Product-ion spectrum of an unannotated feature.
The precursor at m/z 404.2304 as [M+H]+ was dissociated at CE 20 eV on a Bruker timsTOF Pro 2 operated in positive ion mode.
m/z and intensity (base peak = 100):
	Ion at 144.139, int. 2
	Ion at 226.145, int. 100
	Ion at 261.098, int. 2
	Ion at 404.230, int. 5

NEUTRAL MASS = 403.2220
FORMULA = C20H29N5O4
SMILES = n1c(NC(=O)CCC(=O)N2CCC(CO)(CCC)C2)ccc2c1n(C)c(=O)n2C
